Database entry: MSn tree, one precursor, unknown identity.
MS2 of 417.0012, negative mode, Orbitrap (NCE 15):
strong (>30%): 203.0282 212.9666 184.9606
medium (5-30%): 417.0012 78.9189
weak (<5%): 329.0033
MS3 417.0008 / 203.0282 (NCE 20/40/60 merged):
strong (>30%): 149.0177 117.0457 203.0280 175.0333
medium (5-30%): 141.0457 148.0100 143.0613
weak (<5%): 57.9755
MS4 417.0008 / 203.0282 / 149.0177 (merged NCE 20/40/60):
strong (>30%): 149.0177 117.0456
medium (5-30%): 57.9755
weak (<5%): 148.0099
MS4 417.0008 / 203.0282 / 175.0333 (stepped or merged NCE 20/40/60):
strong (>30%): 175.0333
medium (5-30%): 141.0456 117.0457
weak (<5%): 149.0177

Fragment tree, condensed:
C17H14BrN4O2S-, minus C7H7BrN2O gives C10H7N2OS-, minus C3H2O gives C7H5N2S-
C17H14BrN4O2S-, minus C7H7BrN2O gives C10H7N2OS-, minus CO gives C9H7N2S-
1. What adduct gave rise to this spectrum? [M-H]-
2. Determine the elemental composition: C17H15BrN4O2S
3. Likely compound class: Organoheterocyclic compounds > Benzimidazoles
4. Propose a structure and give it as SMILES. CC(Sc1nc2ccccc2[nH]1)C(=O)NN=Cc1cc(Br)ccc1O
5. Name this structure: KH7
